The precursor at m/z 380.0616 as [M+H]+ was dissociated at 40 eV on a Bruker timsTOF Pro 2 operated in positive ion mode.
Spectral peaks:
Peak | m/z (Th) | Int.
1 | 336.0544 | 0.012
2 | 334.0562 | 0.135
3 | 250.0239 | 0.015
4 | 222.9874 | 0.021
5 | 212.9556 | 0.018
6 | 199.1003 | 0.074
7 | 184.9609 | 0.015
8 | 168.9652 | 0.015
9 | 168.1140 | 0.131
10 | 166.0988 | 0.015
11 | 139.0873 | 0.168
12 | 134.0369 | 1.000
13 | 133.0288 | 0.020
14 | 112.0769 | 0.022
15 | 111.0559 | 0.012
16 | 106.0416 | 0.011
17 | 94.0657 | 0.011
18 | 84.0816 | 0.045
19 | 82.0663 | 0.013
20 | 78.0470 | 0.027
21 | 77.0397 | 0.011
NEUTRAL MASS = 379.0532
PRECURSOR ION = C16H19BrN3O3+
FRAGMENTS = 334.0562 C15H17BrN3O+; 199.1003 C13H13NO+; 168.1140 C8H14N3O+; 139.0873 C7H11N2O+; 134.0369 C6H4N3O+; 84.0816 C5H10N+
NEUTRAL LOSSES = CH2O2 (formic acid (or H2O + CO)) to 334.0562
DIAGNOSTIC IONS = 84.0816 = tetrahydropyridinium (piperidine type)
FORMULA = C16H18BrN3O3
RDBE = 9
GROUPS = carboxylic acid; tertiary amine; benzene ring; piperidine; aryl bromide
SMILES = Cc1noc(C2CCCN(C(C(=O)O)c3ccccc3Br)C2)n1
